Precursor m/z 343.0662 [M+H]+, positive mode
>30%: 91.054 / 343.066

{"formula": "C18H15ClN2OS", "diagnostic_ions": "91.054 = benzyl/tropylium", "smiles": "O=c1cnn(Cc2ccccc2)c(Cl)c1SCc1ccccc1", "instrument": "Orbitrap ID-X", "collision_energy": "NCE 20"}
